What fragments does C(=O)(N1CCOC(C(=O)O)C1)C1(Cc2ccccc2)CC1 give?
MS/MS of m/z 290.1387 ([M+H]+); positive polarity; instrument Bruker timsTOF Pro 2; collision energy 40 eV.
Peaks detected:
- 91.055 ... 1.000
- 131.086 ... 0.782
- 129.071 ... 0.195
- 116.062 ... 0.153
- 130.051 ... 0.139
- 103.055 ... 0.130
- 86.060 ... 0.118
- 117.071 ... 0.112
- 115.055 ... 0.069
- 159.082 ... 0.052
- 220.099 ... 0.049
- 84.045 ... 0.040
Collision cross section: 160.4
